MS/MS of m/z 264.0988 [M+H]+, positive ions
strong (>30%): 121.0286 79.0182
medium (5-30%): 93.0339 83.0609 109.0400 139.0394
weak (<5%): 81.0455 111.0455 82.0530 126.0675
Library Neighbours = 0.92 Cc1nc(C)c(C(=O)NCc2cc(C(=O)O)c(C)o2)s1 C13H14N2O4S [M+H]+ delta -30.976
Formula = C12H13N3O4
Rdbe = 8
Groups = carboxylic acid, amide, furan, pyrazole
Smiles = Cc1oc(CNC(=O)c2ccnn2C)cc1C(=O)O
Instrument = Bruker timsTOF Pro 2
Collision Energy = 60 eV
